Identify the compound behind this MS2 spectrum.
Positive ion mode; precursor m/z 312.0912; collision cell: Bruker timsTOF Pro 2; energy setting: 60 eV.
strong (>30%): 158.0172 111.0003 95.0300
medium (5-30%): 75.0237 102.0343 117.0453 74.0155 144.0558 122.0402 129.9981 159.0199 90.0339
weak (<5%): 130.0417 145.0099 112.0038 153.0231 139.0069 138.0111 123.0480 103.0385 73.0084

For [M+H]+ the neutral molecule weighs 312.0912 - 1.0073 = 311.0839.
Mass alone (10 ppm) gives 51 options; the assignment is C14H15ClFN3O2, error +0.8 ppm, RDBE 8.
Top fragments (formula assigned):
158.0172 C7H6ClFN+, loss of C7H10N2O2
144.0558 C8H6N3+, loss of C6H10ClFO2
129.9981 C6H4ClF+, loss of C8H12N3O2
122.0402 C7H5FN+, loss of C7H11ClN2O2
102.0343 C7H4N+, loss of C7H12ClFN2O2
95.0300 C6H4F+, loss of C8H12ClN3O2
90.0339 C6H4N+, loss of C8H12ClFN2O2
Possible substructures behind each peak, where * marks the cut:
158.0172 *CNc1c(F)cccc1Cl
129.9981 *c1c(F)cccc1Cl
122.0402 *CNc1c(*)cccc1F
95.0300 *c1cccc(F)c1*
Note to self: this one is Fc1cccc(Cl)c1NCc1noc(C2CCOCC2)n1, C14H15ClFN3O2.
